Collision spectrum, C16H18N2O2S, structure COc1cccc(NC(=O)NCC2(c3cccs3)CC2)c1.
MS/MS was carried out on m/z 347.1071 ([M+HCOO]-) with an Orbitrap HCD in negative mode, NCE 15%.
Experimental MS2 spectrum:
(44.9976, 100%)
(122.0606, 15%)
(301.1015, 45%)
